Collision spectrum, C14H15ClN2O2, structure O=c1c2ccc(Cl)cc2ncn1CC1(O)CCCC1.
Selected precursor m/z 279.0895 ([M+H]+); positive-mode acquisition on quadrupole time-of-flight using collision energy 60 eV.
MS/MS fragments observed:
MZ = np.array([72.9843,79.0544,81.0703,90.0343,99.0001,100.0186,111.0004,118.0537,126.0111,135.9958,138.0114,154.0065,163.0065,181.0173])
rel_int = np.array([2,5,4,25,29,11,24,5,60,34,19,65,25,100])
label = ["","C6H7+","C6H9+","","","","","","","","","","C8H4ClN2+","C8H6ClN2O+"]
